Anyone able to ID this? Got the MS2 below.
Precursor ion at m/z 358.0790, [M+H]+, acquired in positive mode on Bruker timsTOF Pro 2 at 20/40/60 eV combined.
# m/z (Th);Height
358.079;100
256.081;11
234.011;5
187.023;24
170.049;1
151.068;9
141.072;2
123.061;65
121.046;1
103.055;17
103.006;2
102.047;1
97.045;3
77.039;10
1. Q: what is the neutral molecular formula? C15H17ClFN3O2S
2. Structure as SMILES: Cc1cc(S(=O)(=O)N2CCC(n3cc(Cl)cn3)C2)cc(C)c1F
3. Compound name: 4-chloro-1-[1-(4-fluoro-3,5-dimethylbenzenesulfonyl)pyrrolidin-3-yl]-1H-pyrazole
